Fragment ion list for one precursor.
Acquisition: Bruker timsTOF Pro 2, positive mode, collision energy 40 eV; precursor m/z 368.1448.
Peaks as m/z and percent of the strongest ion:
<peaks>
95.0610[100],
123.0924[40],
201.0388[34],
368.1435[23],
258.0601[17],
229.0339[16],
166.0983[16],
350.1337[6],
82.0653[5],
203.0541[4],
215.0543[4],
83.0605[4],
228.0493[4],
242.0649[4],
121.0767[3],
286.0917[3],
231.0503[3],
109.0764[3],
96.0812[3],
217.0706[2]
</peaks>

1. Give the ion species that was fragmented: [M+H]+
2. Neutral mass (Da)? 367.1368
3. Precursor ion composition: C15H17F3N7O+
4. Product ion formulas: 350.1337 C15H15F3N7+; 258.0601 C9H7F3N5O+; 229.0339 C8H4F3N4O+; 228.0493 C8H5F3N5+; 203.0541 C7H6F3N4+; 201.0388 C7H4F3N4+; 166.0983 C8H12N3O+; 83.0605 C4H7N2+
5. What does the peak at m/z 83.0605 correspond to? C4H7N2+
6. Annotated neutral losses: H2O (water) to 350.1337
7. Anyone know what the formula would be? C15H16F3N7O
8. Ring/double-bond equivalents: 10
9. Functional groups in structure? amide, pyrazole, pyrimidine, trifluoromethyl
10. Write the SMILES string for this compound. n1c(C(F)(F)F)nc2nc(C)cc(C(=O)NCCCc3cnn(C)c3)n12
